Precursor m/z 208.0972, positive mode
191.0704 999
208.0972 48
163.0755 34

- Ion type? [M+H]+
- what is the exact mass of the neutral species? 207.0895
- From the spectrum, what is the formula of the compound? C11H13NO3
- Parent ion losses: H3N (ammonia) to 191.0704; CH3NO (formamide (or NH3 + CO)) to 163.0755
- Equivalents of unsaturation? 6
- What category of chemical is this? Cinnamic acid amides
- Compound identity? 3,4-Dimethoxycinnamamide
- What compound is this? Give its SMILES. c1c(C=CC(N)=O)ccc(OC)c1OC
- Instrument: Orbitrap ID-X
- Collision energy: NCE 20%
